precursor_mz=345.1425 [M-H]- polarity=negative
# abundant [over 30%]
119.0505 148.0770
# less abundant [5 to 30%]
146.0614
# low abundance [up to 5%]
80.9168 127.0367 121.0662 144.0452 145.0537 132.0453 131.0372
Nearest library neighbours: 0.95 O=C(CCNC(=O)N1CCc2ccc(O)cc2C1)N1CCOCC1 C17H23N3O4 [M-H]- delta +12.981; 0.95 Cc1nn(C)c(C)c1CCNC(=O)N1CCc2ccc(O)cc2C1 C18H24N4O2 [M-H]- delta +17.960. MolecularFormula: C19H20F2N2O2. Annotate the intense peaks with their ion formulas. 148.0770 C9H10NO-; 146.0614 C9H8NO-; 119.0505 C8H7O-. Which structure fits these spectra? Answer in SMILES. c1ccc(F)c(CC(C)NC(=O)N2CCc3ccc(O)cc3C2)c1F. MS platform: Bruker timsTOF Pro 2. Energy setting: 60 eV. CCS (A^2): 173.6.
